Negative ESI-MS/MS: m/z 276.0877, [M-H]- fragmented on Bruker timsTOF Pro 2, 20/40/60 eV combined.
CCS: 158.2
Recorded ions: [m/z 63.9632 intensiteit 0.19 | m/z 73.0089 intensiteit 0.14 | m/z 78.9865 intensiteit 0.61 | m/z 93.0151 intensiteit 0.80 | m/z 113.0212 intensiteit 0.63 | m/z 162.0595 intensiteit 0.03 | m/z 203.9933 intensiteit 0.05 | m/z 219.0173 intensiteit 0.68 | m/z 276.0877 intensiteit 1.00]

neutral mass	277.0948
precursor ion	C12H16F2NO2S-
formula	C12H17F2NO2S
smiles	O=S(C)(=O)NC(c1ccc(F)cc1F)C(C)(C)C
name	N-[1-(2,4-difluorophenyl)-2,2-dimethylpropyl]methanesulfonamide
